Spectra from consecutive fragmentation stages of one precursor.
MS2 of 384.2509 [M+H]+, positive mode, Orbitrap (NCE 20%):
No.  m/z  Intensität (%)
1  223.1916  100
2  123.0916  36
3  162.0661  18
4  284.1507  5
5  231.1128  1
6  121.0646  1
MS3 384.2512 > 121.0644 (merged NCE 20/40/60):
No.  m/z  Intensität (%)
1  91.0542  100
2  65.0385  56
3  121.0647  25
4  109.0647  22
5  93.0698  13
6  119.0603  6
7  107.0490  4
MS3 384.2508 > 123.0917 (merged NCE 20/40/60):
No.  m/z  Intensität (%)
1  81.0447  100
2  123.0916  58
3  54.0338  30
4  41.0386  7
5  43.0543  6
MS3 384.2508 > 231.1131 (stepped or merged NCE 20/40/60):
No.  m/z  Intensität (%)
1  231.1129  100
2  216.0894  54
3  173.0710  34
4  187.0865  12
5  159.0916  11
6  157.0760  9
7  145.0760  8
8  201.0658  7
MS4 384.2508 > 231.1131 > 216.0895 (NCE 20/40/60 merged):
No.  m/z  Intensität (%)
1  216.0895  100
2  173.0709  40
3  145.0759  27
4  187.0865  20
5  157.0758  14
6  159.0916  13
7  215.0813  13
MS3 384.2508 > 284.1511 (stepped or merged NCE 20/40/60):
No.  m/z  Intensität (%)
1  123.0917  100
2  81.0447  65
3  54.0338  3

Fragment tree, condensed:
C20H30N7O+ -(C13H19N5O)-> C7H11N2+
C20H30N7O+ -(C9H17N2)-> C11H13N5O+ -(CH3)-> C10H10N5O+
{"formula": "C20H29N7O", "smiles": "CCCn1cc(CN2CCCN(C(=O)Nc3ccc(C4CC4)nn3)CC2)cn1"}
